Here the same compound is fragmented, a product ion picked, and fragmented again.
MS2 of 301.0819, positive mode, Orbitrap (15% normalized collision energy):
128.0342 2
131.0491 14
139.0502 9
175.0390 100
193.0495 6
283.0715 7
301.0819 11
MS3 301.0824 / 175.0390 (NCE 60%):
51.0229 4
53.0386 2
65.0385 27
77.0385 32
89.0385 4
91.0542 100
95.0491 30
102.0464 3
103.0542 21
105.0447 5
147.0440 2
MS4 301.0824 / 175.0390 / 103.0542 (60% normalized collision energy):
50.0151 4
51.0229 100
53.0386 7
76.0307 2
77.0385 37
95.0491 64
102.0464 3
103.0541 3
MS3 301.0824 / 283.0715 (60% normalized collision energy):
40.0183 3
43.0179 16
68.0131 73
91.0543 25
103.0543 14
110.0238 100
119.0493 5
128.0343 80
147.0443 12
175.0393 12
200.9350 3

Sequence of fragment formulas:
C15H13N2O5+, minus C5H6N2O2 gives C10H7O3+, minus C2O3 gives C8H7+
C15H13N2O5+, minus H2O gives C15H11N2O4+
- Ionized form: [M+H]+
- what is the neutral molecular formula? C15H12N2O5
- Structural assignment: Cc1ocnc1C(=O)NCc1c(C(=O)O)oc2ccccc12
